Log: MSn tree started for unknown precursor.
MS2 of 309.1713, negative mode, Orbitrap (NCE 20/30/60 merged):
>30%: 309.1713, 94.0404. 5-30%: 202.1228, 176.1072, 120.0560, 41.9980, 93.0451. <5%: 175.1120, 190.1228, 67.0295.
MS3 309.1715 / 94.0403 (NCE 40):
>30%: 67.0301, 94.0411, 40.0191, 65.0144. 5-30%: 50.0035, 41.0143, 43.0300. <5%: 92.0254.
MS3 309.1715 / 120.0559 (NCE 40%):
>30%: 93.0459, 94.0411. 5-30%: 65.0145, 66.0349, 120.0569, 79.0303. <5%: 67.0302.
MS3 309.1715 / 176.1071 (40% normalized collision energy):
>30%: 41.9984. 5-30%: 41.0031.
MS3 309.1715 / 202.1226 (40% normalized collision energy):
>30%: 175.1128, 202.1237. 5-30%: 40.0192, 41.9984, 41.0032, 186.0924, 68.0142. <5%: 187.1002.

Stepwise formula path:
C18H21N4O-, minus C14H17NO gives C4H4N3-
C18H21N4O-, minus C12H15NO gives C6H6N3-
C18H21N4O-, minus C7H7N3 gives C11H14NO-
C18H21N4O-, minus C5H5N3 gives C13H16NO-
{"adduct": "[M-H]-", "formula": "C18H22N4O", "smiles": "CC(C)(C)c1ccc(C(=O)N2CC(Nc3ccncn3)C2)cc1", "name": "N-[1-(4-tert-butylbenzoyl)azetidin-3-yl]pyrimidin-4-amine"}
